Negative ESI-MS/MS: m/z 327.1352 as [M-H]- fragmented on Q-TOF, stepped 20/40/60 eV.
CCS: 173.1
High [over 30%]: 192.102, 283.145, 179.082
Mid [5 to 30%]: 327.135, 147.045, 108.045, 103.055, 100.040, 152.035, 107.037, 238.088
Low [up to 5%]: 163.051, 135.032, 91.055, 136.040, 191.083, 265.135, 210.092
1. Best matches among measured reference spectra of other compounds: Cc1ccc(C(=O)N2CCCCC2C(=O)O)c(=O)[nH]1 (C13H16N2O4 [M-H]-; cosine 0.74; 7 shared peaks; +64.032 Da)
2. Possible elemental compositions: C18H20N2O4 (+0.5 ppm), C11H20N8O2S (-1.6 ppm), C12H26Cl2N4O2 (-2.5 ppm), C14H16N8O2 (+8.7 ppm); 52 CHNOPSFCl formulas within 10 ppm
3. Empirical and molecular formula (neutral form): C18H20N2O4
4. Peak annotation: 283.145 C17H19N2O2-; 192.102 C11H14NO2-; 179.082 C9H11N2O2-
5. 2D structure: CCN(C(=O)c1ccc(C)[nH]c1=O)C(Cc1ccccc1)C(=O)O
